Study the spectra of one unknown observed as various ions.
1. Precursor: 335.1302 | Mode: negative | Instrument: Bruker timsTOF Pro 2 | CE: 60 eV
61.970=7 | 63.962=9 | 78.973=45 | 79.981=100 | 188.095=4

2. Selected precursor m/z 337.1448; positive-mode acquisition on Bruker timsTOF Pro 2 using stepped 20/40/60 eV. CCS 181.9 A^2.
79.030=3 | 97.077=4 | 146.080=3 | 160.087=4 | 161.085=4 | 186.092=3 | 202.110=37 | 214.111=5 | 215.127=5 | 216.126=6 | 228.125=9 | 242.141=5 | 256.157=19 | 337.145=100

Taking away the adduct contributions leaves 336.1375 from 335.1302 as [M-H]-, 336.1375 from 337.1448 as [M+H]+.
formula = C14H20N6O2S
fragments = from the [M+H]+ precursor, 256.157 C14H18N5+; 242.141 C13H16N5+; 228.125 C12H14N5+; 216.126 C11H14N5+; 202.110 C10H12N5+
smiles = Cc1cc(C)n(-c2ccc(N3CCC(S(N)(=O)=O)CC3)nn2)n1
